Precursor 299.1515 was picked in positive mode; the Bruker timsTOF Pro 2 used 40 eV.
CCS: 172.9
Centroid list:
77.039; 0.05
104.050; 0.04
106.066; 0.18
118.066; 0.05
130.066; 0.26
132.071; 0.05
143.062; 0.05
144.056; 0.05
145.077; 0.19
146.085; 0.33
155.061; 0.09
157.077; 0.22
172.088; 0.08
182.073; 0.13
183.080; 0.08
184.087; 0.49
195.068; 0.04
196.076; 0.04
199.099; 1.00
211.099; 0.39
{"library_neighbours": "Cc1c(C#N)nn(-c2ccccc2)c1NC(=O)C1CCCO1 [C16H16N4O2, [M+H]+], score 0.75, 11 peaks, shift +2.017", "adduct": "[M+H]+", "candidate_formulas": "C16H18N4O2 (+4.2 ppm), C8H23ClN8S (-4.3 ppm), C11H24FN2O4P (-5.2 ppm), C8H22N6O4S (+6.4 ppm), C11H16F2N8 (-8.0 ppm); 29 CHNOPSFCl formulas within 10 ppm", "formula": "C16H18N4O2", "smiles": "O=C(COC(C)C)Nc1c(C)c(C#N)nn1-c1ccccc1"}
